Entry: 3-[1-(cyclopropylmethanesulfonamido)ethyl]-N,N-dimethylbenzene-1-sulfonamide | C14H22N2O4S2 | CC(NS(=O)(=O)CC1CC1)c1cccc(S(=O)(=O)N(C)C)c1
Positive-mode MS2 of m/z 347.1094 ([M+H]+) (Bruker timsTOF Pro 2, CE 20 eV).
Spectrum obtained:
[347.1099,0.28] C14H23N2O4S2+; [275.0526,0.88] C10H15N2O3S2+; [229.9945,0.03] C8H8NO3S2+; [212.0745,1.00] C10H14NO2S+; [169.0324,0.11] C8H9O2S+; [136.0435,0.06] C4H10NO2S+; [105.0707,0.03] C8H9+; [81.9966,0.03] H4NO2S+
